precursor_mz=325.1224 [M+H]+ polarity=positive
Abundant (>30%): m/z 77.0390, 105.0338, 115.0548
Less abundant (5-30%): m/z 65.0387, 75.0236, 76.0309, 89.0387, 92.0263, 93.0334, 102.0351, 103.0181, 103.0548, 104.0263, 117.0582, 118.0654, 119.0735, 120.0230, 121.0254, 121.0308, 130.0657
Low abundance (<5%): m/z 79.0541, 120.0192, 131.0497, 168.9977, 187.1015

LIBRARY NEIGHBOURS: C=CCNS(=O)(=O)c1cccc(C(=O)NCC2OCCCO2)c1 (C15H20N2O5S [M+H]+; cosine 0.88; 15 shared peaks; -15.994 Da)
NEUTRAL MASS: 324.1144
FORMULA: C15H20N2O4S
FRAGMENTS: 105.0338 C7H5O+; 93.0334 C6H5O+; 92.0263 C6H4O+; 89.0387 C7H5+; 77.0390 C6H5+
GROUPS: amide; sulfonamide; benzene ring
SMILES: C1COCC(NC(=O)c2cccc(S(=O)(=O)NCC=C)c2)C1
NAME: N-(oxan-3-yl)-3-[(prop-2-en-1-yl)sulfamoyl]benzamide
INSTRUMENT: Bruker timsTOF Pro 2
COLLISION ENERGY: 60 eV
CCS: 180.1
